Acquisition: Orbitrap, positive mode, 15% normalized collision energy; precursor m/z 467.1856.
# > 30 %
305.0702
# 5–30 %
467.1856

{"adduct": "[M+H]+", "formula": "C23H26N6O3S", "groups": "amide; aniline nitrogen; thioether; benzene ring; piperazine; pyrimidine", "smiles": "Cn1c(=O)c2c(SCC(=O)N3CCN(c4ccccc4)CC3)nc(C3CC3)nc2n(C)c1=O"}
